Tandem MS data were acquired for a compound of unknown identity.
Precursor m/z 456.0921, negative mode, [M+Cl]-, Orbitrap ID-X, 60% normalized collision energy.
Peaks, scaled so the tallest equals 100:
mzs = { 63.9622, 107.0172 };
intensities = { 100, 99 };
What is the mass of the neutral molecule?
421.1227
Elemental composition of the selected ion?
C20H24Cl2N3O3S-
Identify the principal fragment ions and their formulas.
107.0172 C3H7O2S-, 63.9622 O2S-
Identify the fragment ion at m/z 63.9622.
O2S-
Which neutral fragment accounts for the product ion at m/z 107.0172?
C17H17Cl2N3O
Which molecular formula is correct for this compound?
C20H24ClN3O3S
What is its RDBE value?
10
Substructures:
aniline nitrogen, sulfonamide, urea, benzene ring, aryl chloride
Identify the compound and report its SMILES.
CCCS(=O)(=O)N1CCCc2cc(NC(=O)NCc3ccc(Cl)cc3)ccc21
